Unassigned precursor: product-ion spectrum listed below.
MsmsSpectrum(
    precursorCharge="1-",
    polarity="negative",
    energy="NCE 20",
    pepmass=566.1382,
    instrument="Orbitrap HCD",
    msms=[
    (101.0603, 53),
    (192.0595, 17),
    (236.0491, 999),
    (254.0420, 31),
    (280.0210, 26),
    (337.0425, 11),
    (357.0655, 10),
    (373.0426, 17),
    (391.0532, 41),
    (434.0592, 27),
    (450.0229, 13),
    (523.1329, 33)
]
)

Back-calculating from [M-H]-, 566.1382 + 1.0073 yields a neutral mass of 567.1455 Da.
Formula: C23H29N5O8S2, -0.5 ppm, RDBE 12 (one of 326 candidates at 5 ppm).
Which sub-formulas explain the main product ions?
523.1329 C22H27N4O7S2-, loss of isocyanic acid (CHNO)
101.0603 C5H9O2-, loss of C18H19N5O6S2
Possible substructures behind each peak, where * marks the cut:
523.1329 *OCC1=C(C(=O)OCOC(=O)C(C)(C)C)N2C(=O)C(NC(=O)C(=CCC)c3csc(N)n3)C2SC1
101.0603 *OC(=O)C(C)(C)C
What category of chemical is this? Organoheterocyclic compounds > Lactams > Beta lactams
The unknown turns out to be Cefcapene pivoxil; its formula is C23H29N5O8S2 and its SMILES is CCC=C(C(=O)NC1C(=O)N2C(C(=O)OCOC(=O)C(C)(C)C)=C(COC(N)=O)CSC12)c1csc(N)n1.
Mirror-image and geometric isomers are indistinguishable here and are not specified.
